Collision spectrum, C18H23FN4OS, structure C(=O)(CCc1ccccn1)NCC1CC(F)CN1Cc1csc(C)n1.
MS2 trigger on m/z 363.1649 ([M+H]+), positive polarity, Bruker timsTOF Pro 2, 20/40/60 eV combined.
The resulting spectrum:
m/z 70.995; 3 / 78.034; 3 / 106.066; 30 / 112.022; 9 / 134.061; 100 / 213.086; 2 / 363.166; 11
